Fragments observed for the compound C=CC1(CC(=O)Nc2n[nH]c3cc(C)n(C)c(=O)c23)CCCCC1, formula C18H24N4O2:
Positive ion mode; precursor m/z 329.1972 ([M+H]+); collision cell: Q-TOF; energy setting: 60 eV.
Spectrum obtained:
Peak m/z	INTENSITY	Annotation
91.0552	18	C7H7+
105.0707	11	C8H9+
109.0736	8
125.0715	12
134.0718	12	C7H8N3+
138.0669	12
164.0698	75
179.0933	100	C8H11N4O+
